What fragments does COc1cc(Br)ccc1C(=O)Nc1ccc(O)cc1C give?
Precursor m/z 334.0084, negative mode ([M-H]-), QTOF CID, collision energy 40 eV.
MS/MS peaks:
"78.919","100" (Br-);
"148.040","83" (C8H6NO2-);
"120.046","37" (C7H6NO-);
"92.051","7" (C6H6N-);
"318.984","4" (C14H10BrNO3-);
"256.014","4";
"222.056","4" (C14H8NO2-);
"286.959","3" (C13H6BrNO2-)
Ion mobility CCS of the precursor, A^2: 170.4
